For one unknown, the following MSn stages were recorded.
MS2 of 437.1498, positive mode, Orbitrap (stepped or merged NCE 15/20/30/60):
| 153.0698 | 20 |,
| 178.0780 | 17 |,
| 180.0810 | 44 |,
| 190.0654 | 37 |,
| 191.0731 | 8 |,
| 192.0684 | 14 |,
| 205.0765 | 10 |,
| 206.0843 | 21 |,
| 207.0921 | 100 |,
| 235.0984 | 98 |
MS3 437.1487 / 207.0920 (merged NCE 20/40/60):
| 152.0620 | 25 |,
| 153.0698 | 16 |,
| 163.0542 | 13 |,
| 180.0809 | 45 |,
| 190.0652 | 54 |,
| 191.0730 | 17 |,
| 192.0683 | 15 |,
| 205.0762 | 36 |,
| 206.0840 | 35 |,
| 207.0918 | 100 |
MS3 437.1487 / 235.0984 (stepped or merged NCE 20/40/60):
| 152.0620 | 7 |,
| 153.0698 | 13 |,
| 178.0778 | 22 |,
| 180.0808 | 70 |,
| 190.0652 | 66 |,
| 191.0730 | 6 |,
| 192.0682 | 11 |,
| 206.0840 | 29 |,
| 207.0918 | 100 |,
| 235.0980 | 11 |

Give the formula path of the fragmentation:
C22H22ClN6O2+, minus C8H11ClN4O2 gives C14H11N2+
C22H22ClN6O2+, minus C8H11ClN2O2 gives C14H11N4+
How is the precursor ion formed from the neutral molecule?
[M+H]+
Q: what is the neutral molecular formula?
C22H21ClN6O2
Known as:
Losartan carboxylic acid
2D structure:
CCCCc1nc(Cl)c(C(=O)O)n1Cc1ccc(-c2ccccc2-c2nn[nH]n2)cc1
